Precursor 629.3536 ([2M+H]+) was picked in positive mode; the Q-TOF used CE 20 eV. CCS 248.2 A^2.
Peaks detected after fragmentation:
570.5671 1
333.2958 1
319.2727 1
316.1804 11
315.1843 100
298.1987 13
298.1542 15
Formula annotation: C17H22N4O2
Fragment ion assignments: 298.1542 C17H20N3O2+
Molecule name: 1-(3-{1-ethyl-1H,4H,5H,6H,7H-imidazo[4,5-c]pyridine-5-carbonyl}-4-methoxyphenyl)methanamine
Best-matching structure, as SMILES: CCn1cnc2c1CCN(C(=O)c1cc(CN)ccc1OC)C2
